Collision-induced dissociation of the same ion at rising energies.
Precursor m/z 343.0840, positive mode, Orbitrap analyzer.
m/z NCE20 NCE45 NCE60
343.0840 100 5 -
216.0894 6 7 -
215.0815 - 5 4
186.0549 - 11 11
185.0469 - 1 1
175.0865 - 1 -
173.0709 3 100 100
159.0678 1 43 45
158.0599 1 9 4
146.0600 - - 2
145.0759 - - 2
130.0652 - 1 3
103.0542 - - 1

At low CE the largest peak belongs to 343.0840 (C18H16ClN2O3+); by high CE, 173.0709 (C10H9N2O+) is largest.
adduct	[M+H]+
fragments	186.0549 C11H8NO2+; 173.0709 C10H9N2O+
formula	C18H15ClN2O3
smiles	O(CC(=O)NCc1cncc(-c2ccco2)c1)c1ccc(Cl)cc1
